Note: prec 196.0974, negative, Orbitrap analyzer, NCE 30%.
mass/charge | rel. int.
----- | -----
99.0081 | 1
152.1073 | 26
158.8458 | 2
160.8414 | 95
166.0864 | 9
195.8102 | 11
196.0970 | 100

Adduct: [M-H]-
What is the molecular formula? C10H15NO3
Formula, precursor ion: C10H14NO3-
Major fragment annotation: 166.0864 C9H12NO2-, 152.1073 C9H14NO-
Neutral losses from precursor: CH2O (formaldehyde) to 166.0864, CO2 (carbon dioxide) to 152.1073
Proposed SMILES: O=C(O)C1CC(=O)N(C2CCCC2)C1
Identify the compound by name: 1-cyclopentyl-5-oxopyrrolidine-3-carboxylic acid
